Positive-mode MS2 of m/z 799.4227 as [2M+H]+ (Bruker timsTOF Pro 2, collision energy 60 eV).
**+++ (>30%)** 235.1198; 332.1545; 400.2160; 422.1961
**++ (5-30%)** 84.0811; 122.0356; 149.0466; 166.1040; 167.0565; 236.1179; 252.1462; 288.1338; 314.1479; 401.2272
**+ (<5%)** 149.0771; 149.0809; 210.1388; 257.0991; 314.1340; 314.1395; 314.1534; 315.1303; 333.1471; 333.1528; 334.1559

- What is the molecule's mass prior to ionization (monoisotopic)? 399.2071
- Which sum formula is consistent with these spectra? C21H26FN5O2
- Assigned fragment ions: 167.0565 C6H7N4O2+, 84.0811 C5H10N+
- Assigned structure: O=C(Cn1cc(NC(=O)N2CCCC2c2ccc(F)cc2)cn1)NC1CCCC1
